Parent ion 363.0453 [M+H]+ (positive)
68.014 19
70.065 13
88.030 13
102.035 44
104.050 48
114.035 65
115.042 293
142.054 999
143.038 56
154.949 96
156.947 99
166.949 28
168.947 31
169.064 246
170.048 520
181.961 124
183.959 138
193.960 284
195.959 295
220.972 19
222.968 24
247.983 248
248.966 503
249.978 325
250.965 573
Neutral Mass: 362.0378
Formula: C15H15BrN4O2
Groups: amide, lactam, benzene ring, piperazine, imidazole, aryl bromide
Smiles: CC1C(=O)NCCN1C(=O)c1cn(-c2ccc(Br)cc2)cn1
Instrument: Bruker timsTOF Pro 2
Collision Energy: 60 eV
Ccs: 182.0
